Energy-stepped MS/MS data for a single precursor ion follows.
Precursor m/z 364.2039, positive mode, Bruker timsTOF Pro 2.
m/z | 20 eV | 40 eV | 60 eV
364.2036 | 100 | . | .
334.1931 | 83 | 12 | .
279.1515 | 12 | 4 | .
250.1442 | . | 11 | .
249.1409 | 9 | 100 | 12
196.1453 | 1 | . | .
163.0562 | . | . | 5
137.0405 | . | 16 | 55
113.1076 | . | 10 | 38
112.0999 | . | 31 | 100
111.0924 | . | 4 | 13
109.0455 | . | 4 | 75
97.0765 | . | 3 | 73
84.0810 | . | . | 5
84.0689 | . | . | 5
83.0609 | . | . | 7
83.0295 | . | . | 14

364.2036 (C19H27FN3O3+) dominates at low energy and 112.0999 (C6H12N2+) at high energy.
1. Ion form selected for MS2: [M+H]+
2. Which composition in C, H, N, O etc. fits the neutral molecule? C19H26FN3O3
3. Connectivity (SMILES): CC(C(=O)NC1CC1)N1CCN(Cc2cc(F)cc3c2OCOC3)CC1
